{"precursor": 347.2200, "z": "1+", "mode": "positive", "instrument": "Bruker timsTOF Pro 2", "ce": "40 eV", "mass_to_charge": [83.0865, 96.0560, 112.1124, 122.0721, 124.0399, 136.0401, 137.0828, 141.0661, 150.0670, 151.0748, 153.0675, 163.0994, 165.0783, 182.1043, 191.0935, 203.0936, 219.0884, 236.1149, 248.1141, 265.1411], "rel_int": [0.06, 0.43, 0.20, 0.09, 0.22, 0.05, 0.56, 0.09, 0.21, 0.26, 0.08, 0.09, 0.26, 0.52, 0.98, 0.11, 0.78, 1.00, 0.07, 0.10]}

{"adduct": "[M+H]+", "neutral_mass": "346.2117", "precursor_ion": "C17H27N6O2+", "fragments": "236.1149 C10H14N5O2+, 219.0884 C10H11N4O2+, 191.0935 C9H11N4O+", "formula": "C17H26N6O2", "groups": "amide; tertiary amine", "smiles": "n12c(C)nnc1CN(C(=O)C1CN(C3CCCCC3)C1)C(C(N)=O)C2"}
